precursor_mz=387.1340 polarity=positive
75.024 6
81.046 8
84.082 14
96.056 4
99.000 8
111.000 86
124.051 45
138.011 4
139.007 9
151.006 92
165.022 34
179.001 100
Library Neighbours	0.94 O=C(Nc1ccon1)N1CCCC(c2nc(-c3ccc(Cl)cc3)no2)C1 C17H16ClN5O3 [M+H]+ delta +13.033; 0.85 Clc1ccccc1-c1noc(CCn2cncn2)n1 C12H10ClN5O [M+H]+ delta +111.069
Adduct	[M+H]+
Formula	C18H19ClN6O2
Fragments	179.001 C8H4ClN2O+, 165.022 C8H6ClN2+, 151.006 C7H4ClN2+, 124.051 C5H6N3O+, 111.000 C6H4Cl+, 84.082 C5H10N+, 81.046 C4H5N2+, 75.024 C6H3+
Diagnostic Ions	84.082 = tetrahydropyridinium (piperidine type)
Groups	urea, benzene ring, piperidine, pyrazole, aryl chloride
Smiles	c1(NC(=O)N2CCCC(c3nc(-c4ccc(Cl)cc4)no3)C2)cnn(C)c1
Instrument	Bruker timsTOF Pro 2
Collision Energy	60 eV
Ccs	188.1
